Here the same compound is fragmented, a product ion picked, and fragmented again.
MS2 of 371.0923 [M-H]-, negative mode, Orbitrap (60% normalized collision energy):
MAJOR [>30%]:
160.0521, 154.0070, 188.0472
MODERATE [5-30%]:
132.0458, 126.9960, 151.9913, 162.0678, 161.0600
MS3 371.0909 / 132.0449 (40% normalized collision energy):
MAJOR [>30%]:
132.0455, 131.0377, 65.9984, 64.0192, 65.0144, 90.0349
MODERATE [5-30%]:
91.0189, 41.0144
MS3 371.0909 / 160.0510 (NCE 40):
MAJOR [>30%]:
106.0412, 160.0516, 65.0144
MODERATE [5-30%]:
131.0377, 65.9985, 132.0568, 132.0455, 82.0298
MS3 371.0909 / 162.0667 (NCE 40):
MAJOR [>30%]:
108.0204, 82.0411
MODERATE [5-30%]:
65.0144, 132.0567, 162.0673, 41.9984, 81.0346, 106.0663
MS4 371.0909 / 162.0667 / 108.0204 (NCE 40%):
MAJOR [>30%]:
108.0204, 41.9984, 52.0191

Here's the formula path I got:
C18H16ClN4O3-, minus C10H10ClN3O2 gives C8H6NO-
C18H16ClN4O3-, minus C10H10ClNO2 gives C8H6N3O-
C18H16ClN4O3-, minus C10H8ClNO2 gives C8H8N3O-, minus C4H6 gives C4H2N3O-
FORMULA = C18H17ClN4O3
SMILES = Cc1nc2cc[nH]n2c(=O)c1CC(=O)NC1CCOc2c(Cl)cccc21
